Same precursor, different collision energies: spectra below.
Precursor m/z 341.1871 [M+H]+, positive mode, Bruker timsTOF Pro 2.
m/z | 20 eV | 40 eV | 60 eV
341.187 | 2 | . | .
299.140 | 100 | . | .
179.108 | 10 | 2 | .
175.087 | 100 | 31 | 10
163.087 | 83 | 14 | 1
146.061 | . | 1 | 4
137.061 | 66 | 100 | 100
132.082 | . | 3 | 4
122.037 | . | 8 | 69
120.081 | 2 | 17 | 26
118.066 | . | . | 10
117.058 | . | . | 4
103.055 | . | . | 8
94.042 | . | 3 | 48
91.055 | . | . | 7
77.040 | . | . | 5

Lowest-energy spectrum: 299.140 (C17H19N2O3+) on top. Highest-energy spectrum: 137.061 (C8H9O2+) on top.
FORMULA	C20H24N2O3
SMILES	c1cc2c(cc1NCc1ccc(OC(C)C)c(OC)c1)C(=O)NCC2
